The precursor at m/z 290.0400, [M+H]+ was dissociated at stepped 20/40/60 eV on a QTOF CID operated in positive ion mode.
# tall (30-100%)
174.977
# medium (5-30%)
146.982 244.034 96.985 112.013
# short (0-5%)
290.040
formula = C12H10ClF2NO3
groups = carboxylic acid; amide; benzene ring; pyrrolidine; aryl fluoride; aryl chloride
smiles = O=C(O)C1CCCN1C(=O)c1cc(F)c(F)cc1Cl
